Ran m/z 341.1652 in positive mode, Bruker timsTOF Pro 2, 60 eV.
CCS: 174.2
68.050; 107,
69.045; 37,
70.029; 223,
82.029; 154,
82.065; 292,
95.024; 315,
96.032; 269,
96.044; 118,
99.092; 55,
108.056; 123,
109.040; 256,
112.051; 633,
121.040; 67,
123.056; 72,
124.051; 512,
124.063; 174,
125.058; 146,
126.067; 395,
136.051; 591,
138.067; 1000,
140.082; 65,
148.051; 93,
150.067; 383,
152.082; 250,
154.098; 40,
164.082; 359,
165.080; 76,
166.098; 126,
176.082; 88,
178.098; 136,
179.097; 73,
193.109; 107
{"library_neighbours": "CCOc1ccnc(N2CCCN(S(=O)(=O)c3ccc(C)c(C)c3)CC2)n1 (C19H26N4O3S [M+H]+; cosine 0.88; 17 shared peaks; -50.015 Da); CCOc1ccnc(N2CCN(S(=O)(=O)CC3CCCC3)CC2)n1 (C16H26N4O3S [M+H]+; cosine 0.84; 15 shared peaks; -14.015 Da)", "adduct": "[M+H]+", "formula": "C15H24N4O3S", "fragments": "164.082 C8H10N3O+, 150.067 C7H8N3O+, 138.067 C6H8N3O+, 136.051 C6H6N3O+, 124.051 C5H6N3O+, 96.032 C4H4N2O+, 95.024 C4H3N2O+, 82.065 C5H8N+", "smiles": "C=C(C)CS(=O)(=O)N1CCCN(c2nccc(OCC)n2)CC1"}
